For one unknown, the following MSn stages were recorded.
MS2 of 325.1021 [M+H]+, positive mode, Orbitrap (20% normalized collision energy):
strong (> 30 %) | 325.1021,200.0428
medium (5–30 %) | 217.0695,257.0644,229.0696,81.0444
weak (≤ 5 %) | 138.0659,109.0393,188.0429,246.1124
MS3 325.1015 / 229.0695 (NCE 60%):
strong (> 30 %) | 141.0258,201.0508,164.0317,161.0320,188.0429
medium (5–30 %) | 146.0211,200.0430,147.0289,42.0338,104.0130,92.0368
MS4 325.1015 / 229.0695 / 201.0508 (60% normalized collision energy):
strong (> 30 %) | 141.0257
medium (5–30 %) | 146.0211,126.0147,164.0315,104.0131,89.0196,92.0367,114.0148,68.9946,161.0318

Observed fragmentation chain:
C13H12F3N6O+, minus C4H4N2O gives C9H8F3N4+, minus CH2N gives C8H6F3N3+
1. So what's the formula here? C13H11F3N6O
2. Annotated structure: O=C(Cn1ccnc1)NCc1nnc2cc(C(F)(F)F)ccn12
